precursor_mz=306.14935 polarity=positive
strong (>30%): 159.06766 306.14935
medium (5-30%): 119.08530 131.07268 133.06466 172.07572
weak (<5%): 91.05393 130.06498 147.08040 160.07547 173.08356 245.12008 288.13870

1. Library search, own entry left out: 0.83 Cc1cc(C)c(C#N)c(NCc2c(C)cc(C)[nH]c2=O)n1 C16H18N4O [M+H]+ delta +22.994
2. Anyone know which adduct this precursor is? [M+H]+
3. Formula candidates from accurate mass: C7H18F3N7O3 (-0.8 ppm), C20H19NO2 (+1.6 ppm), C17H20FNO3 (-2.1 ppm), C10H20FN7OS (-4.4 ppm); 15 CHNOPSFCl formulas within 5 ppm
4. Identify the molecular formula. C20H19NO2
5. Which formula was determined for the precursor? C20H20NO2+
6. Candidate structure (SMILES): Cc1ccc2cccc(OCC(=O)c3ccc(C)c(C)c3)c2n1
7. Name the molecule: 1-(3,4-dimethylphenyl)-2-[(2-methyl-8-quinolinyl)oxy]ethanone
8. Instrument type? Orbitrap ID-X
9. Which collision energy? merged NCE 20/45/60
